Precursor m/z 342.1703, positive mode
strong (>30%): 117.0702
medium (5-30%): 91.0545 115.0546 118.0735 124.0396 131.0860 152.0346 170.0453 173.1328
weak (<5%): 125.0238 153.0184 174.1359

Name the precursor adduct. [M+H]+
Exact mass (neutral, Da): 341.1627
Candidate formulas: C20H23NO4 (+0.9 ppm), C15H29F2NOS2 (-8.3 ppm), C17H27NO4S (-9.0 ppm); 41 CHNOPSFCl formulas within 10 ppm
Top-ranked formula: C20H23NO4
Is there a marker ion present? 91.0545 = benzyl/tropylium
SMILES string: CC(C)C1CCc2ccccc2C1NC(=O)c1ccoc1CC(=O)O
Exam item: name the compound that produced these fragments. 2-(3-{[2-(propan-2-yl)-1,2,3,4-tetrahydronaphthalen-1-yl]carbamoyl}furan-2-yl)acetic acid
Which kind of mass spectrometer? Bruker timsTOF Pro 2
Collision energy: stepped 20/40/60 eV
Collision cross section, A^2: 182.5
